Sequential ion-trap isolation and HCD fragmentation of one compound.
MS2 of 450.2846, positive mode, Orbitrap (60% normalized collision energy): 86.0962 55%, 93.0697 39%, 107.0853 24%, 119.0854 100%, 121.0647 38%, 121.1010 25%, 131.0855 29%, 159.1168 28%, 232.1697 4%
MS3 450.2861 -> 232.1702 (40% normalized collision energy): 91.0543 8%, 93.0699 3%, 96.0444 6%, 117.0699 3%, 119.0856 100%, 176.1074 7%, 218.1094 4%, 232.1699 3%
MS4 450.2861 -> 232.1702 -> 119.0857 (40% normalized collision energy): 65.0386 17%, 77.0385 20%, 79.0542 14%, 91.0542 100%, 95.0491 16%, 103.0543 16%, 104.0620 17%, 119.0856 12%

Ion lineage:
C25H40NO6+ -(C10H18O5)-> C15H22NO+ -(C6H11NO)-> C9H11+
By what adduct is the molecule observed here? [M+H]+. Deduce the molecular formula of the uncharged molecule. C25H39NO6. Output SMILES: COC(=O)C=CC(O)C(O)CCC(C)=CC1C=C(C)C(C)C2C(CC(C)C)NC(=O)C12O. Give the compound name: Amiaspochalasin I.
